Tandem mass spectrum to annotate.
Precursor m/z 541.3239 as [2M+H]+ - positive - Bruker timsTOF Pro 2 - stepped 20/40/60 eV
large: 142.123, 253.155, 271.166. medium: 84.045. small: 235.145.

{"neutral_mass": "270.1580", "precursor_ion": "C26H45N4O8+", "fragments": "271.166 C13H23N2O4+; 253.155 C13H21N2O3+; 142.123 C8H16NO+", "formula": "C13H22N2O4", "rdbe": "4", "groups": "carboxylic acid; amide; lactam", "smiles": "C(C)(C)CC(CNC(=O)C1CCC(=O)N1)CC(=O)O"}
